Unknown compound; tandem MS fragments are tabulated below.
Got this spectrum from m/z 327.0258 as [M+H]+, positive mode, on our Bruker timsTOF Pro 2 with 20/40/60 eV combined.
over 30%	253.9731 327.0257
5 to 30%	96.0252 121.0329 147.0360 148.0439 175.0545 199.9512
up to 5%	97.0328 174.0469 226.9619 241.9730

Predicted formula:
C12H12BrFN4O
Can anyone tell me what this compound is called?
2-[4-bromo-3-(5-fluoropyridin-2-yl)-1H-pyrazol-1-yl]-N-ethylacetamide
Suggested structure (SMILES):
CCNC(=O)Cn1cc(Br)c(-c2ccc(F)cn2)n1
